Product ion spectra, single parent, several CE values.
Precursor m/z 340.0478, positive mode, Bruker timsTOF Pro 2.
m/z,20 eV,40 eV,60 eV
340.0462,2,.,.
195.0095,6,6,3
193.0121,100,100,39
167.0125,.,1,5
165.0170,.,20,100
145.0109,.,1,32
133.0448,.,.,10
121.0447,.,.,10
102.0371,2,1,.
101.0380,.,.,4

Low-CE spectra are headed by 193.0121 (C10H6FOS+); high-CE spectra are headed by 165.0170 (C9H6FS+).
Adduct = [M+H]+
Fragments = 193.0121 C10H6FOS+; 165.0170 C9H6FS+; 145.0109 C9H5S+
Formula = C15H14FNO3S2
Smiles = c1(F)cccc2sc(C(=O)NC3(C(=O)O)CCSC3)c(C)c12
